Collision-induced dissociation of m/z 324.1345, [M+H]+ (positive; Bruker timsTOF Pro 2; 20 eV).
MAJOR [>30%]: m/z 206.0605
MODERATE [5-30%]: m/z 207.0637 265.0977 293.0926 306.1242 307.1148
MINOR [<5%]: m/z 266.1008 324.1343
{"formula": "C18H17N3O3", "smiles": "CNC(=O)C(O)CNC(=O)c1ccccc1-c1ccccc1C#N"}
